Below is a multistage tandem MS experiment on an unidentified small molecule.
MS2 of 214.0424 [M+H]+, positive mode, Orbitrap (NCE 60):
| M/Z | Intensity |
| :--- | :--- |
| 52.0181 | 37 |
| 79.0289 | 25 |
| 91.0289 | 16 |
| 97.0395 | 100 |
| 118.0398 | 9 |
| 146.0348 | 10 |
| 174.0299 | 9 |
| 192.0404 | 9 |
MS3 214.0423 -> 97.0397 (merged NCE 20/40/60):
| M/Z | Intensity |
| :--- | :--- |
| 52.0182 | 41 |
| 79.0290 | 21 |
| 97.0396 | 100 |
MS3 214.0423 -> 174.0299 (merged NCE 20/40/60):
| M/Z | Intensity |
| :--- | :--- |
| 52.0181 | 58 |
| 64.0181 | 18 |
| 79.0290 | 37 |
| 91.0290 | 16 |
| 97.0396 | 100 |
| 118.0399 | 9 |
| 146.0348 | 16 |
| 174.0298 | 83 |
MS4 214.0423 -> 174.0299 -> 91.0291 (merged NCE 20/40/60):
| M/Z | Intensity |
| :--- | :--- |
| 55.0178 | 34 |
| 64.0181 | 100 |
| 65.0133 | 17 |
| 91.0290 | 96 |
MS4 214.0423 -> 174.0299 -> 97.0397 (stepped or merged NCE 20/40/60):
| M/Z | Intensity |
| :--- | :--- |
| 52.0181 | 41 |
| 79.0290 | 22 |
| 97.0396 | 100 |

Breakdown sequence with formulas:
C8H6F2N3O2+ -(F2H2)-> C8H4N3O2+
FORMULA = C8H5F2N3O2
SMILES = O=C(O)c1c(C(F)F)nc2cnccn12
NAME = 2-(difluoromethyl)imidazo[1,2-a]pyrazine-3-carboxylic acid
